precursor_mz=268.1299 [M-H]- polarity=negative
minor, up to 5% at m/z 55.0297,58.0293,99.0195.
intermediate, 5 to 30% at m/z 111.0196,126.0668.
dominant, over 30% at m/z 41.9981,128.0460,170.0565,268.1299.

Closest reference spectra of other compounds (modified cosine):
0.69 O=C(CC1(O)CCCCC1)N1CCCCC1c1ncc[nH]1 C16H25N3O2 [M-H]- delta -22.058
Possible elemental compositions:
C10H21F2N3OS (-0.6 ppm), C12H19N3O4 (-1.4 ppm), C12H25ClFNS (-3.2 ppm), C13H20FN3S (+3.6 ppm); 5 CHNOPSFCl formulas within 5 ppm
State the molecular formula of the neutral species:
C12H19N3O4
Give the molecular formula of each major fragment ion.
170.0565 C6H8N3O3-; 128.0460 C4H6N3O2-; 126.0668 C5H8N3O-; 111.0196 C4H3N2O2-; 41.9981 CNO-
Do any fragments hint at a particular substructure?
41.9981 = cyanate
Connectivity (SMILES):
O=C(CC1(O)CCCCC1)NCCc1nc(=O)o[nH]1
Which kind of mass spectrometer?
Orbitrap ID-X
Collision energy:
merged NCE 20/30/60
